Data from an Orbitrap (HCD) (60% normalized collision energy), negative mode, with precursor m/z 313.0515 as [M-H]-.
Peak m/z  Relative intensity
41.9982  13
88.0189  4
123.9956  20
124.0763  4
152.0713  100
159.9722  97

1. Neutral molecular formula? C14H16Cl2N2O2
2. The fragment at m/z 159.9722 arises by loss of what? C8H11NO2
3. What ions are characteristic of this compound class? 41.9982 = cyanate
4. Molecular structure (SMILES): NC(=O)C1CCCCC1C(=O)Nc1ccc(Cl)c(Cl)c1
5. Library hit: Lu AF21934
